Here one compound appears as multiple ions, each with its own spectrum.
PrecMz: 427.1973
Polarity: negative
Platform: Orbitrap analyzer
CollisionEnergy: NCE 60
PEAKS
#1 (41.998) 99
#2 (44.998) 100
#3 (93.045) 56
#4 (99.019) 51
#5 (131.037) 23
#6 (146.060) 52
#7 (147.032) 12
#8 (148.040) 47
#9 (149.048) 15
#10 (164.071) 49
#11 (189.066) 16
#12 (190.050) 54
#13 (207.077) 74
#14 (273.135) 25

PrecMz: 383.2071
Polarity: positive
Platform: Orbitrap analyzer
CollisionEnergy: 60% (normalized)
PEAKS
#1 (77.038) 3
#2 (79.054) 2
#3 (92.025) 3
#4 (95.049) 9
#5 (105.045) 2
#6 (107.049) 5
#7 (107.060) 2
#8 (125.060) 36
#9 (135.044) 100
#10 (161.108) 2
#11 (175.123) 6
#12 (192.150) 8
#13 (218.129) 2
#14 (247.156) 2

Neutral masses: 382.1991 from 427.1973 as [M+HCOO]-; 382.1998 from 383.2071 as [M+H]+.
Formula	C21H26N4O3
Fragments	from the [M+HCOO]- precursor, 207.077 C10H11N2O3-; 190.050 C10H8NO3-; 146.060 C9H8NO-; 93.045 C5H5N2-; 41.998 CNO-
Smiles	C1CC(CNC(=O)CNC(=O)c2cccc(OC)c2)CCN1c1ccncc1
